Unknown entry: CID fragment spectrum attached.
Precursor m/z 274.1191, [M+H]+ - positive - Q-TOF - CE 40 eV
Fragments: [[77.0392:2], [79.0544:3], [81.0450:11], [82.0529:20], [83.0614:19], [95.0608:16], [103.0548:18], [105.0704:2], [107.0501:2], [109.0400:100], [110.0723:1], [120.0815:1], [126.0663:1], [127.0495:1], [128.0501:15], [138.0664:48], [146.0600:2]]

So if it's [M+H]+, the molecule itself is 274.1191 - 1.0073 = 273.1118 Da.
25 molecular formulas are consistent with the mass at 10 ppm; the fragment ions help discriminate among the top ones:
C14H15N3O3 +1.8 ppm, 99%
C11H16FN3O4 -2.4 ppm, 93%
C9H16ClN7O +4.9 ppm, 94%
C8H16N7O2P +5.5 ppm, 100%
C12H12FN7 -7.3 ppm, 42%
Result: C14H15N3O3 (+1.8 ppm, RDBE 9). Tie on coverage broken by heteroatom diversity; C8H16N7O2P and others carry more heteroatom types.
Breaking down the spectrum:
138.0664 C6H8N3O+, loss of C8H8O2
109.0400 C5H5N2O+, loss of C9H11NO2
103.0548 C8H7+, loss of C6H9N3O3
83.0614 C4H7N2+, loss of C10H9NO3
82.0529 C4H6N2+, loss of C10H10NO3
Fragments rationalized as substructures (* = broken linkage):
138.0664 *CNC(=O)c1ccnn1C
109.0400 *C(=O)c1ccnn1C
103.0548 *CC(*)c1ccccc1
83.0614 *c1ccnn1C
What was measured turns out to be OC(=O)C(CNC(=O)c1ccnn1C)c1ccccc1, i.e. C14H15N3O3.
